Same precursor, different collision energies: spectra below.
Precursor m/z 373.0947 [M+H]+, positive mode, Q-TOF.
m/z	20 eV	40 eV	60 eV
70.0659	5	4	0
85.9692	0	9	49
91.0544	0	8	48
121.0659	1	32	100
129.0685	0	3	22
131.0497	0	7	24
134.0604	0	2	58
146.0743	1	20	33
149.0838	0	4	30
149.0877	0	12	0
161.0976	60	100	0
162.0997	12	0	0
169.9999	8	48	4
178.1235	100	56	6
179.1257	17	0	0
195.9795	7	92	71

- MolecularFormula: C15H15F3N4O2S
- Candidate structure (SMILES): COc1ccc(C(NC(=O)Nc2nnc(C(F)(F)F)s2)C2CC2)cc1
- Annotated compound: 1-[cyclopropyl(4-methoxyphenyl)methyl]-3-[5-(trifluoromethyl)-1,3,4-thiadiazol-2-yl]urea
